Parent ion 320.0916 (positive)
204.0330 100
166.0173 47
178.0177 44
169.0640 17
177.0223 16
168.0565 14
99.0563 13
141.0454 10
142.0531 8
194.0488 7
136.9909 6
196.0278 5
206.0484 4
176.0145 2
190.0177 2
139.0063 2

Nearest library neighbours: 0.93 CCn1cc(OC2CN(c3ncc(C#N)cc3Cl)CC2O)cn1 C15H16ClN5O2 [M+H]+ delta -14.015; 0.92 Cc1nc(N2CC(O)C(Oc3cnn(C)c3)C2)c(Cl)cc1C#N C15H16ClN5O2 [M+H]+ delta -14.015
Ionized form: [M+H]+
Formula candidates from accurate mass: C19H13NO4 (-0.4 ppm), C8H18FN3O7S (-2.0 ppm), C14H14ClN5O2 (+2.3 ppm), C11H20ClF2NO3S (+7.1 ppm), C8H21N3O6S2 (-8.9 ppm); 68 CHNOPSFCl formulas within 10 ppm
Formula: C14H14ClN5O2
MS2 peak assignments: 204.0330 C10H7ClN3+; 194.0488 C9H9ClN3+; 178.0177 C8H5ClN3+; 177.0223 C9H6ClN2+; 168.0565 C10H6N3+; 166.0173 C7H5ClN3+; 136.9909 C6H2ClN2+; 99.0563 C4H7N2O+
Structural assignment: C1C(Oc2cnn(C)c2)C(O)CN1c1ncc(C#N)cc1Cl
MS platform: Bruker timsTOF Pro 2
Energy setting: 40 eV
CCS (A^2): 179.1
